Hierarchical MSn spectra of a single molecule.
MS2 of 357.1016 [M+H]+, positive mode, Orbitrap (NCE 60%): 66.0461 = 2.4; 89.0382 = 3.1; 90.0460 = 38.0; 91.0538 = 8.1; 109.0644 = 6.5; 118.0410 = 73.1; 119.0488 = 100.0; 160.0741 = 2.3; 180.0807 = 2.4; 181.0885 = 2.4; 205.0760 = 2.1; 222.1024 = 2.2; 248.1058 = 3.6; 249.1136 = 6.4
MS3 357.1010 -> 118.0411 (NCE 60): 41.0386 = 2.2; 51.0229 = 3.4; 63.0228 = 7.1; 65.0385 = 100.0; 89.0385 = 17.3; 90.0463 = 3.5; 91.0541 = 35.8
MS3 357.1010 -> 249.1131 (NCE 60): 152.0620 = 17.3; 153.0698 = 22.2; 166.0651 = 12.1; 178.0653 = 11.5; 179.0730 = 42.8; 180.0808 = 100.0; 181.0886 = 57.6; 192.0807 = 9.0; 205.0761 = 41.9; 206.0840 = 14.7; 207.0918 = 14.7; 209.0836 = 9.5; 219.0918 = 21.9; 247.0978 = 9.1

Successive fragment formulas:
C17H17N4O3S+ -(C9H11N4O2S)-> C8H6O+
C17H17N4O3S+ -(C2H4O3S)-> C15H13N4+
1. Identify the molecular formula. C17H16N4O3S
2. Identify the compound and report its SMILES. CS(=O)(=O)Cc1ccc(C(=O)Nc2cccc(-c3ncn[nH]3)c2)cc1
